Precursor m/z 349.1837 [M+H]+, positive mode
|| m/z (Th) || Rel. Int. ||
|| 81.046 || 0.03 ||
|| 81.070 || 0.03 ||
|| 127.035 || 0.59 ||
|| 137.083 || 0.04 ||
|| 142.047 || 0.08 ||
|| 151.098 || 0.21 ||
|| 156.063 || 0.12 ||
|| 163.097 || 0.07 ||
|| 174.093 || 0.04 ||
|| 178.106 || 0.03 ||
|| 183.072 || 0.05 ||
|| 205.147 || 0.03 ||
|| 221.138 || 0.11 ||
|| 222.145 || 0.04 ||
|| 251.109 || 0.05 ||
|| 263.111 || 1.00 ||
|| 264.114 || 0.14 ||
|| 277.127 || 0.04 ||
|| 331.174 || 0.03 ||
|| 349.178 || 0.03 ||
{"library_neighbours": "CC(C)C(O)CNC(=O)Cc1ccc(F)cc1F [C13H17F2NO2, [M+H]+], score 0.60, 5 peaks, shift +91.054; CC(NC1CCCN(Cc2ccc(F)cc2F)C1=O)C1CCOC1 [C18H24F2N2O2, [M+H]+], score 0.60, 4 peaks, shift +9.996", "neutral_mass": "348.1762", "candidate_formulas": "C18H22F2N4O (+0.7 ppm), C16H28O8 (-5.7 ppm), C14H28ClF3N2O2 (-7.8 ppm); 45 CHNOPSFCl formulas within 10 ppm", "formula": "C18H22F2N4O", "smiles": "c1(F)cc(CN(C)c2cc(N3CCC(C)(O)CC3)ncn2)ccc1F", "name": "1-(6-{[(3,4-difluorophenyl)methyl](methyl)amino}pyrimidin-4-yl)-4-methylpiperidin-4-ol", "instrument": "Bruker timsTOF Pro 2", "collision_energy": "40 eV", "ccs": "185.9"}
